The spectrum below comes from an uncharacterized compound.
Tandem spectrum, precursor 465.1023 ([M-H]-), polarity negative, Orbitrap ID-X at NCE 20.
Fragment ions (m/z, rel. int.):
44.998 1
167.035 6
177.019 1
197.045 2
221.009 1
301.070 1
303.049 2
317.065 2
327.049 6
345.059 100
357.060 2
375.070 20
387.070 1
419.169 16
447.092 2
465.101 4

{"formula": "C21H22O12", "smiles": "O=C1c2c(cc(O)c(C3OC(CO)C(O)C(O)C3O)c2O)OC(c2ccc(O)c(O)c2)C1O", "name": "Ulmoside A"}
